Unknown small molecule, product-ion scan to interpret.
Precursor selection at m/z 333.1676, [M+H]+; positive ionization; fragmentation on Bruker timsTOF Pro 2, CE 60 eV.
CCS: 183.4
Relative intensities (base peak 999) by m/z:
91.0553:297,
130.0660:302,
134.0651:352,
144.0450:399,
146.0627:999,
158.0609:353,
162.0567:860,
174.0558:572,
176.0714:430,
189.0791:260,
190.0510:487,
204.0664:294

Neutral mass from [M+H]+: 333.1676 - 1.0073 = 332.1603 Da.
A 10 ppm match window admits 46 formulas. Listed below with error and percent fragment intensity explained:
C10H23F3N6OS -0.9 ppm, 57%
C15H20N6O3 +1.9 ppm, 76%
C10H21ClN10O +4.5 ppm, 70%
Record: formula C15H20N6O3; mass accuracy +1.9 ppm; RDBE 9; chosen by fragment support.
Top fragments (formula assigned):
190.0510 C10H8NO3+, loss of C5H13N5
176.0714 C10H10NO2+, loss of C5H11N5O
174.0558 C10H8NO2+, loss of C5H13N5O
162.0567 C9H8NO2+, loss of C6H13N5O
146.0627 C9H8NO+, loss of C6H13N5O2
Our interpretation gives 6,7-dimethoxy-N-[(2-methyl-2H-1,2,3,4-tetrazol-5-yl)methyl]-1,2,3,4-tetrahydroisoquinoline-2-carboxamide (C15H20N6O3): N(Cc1nnn(C)n1)C(=O)N1CCc2cc(OC)c(OC)cc2C1
